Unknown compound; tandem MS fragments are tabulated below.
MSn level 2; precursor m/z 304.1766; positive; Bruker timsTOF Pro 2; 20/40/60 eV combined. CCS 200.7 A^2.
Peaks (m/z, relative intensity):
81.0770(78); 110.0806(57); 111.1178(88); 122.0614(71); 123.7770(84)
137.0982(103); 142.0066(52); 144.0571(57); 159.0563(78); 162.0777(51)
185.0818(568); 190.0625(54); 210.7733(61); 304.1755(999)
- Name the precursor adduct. [M+H]+
- Which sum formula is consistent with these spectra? C15H21N5O2
- Annotated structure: CN1CCN(c2cc(N3CC(O)C4(CC4)C3)ncn2)CC1=O
